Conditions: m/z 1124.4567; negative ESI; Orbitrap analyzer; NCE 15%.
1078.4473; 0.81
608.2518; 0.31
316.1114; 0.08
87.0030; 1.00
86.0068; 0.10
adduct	[M+HCOO]-
formula	C57H70ClN7O10S
smiles	CC(=O)N1c2ccc(-c3ccc(C(=O)NCCOCCOCCOCCOCC(=O)NC(C(=O)N4CC(O)CC4C(=O)NCc4ccc(-c5scnc5C)cc4)C(C)(C)C)cc3)cc2C(Nc2ccc(Cl)cc2)CC1C
name	MZP-55
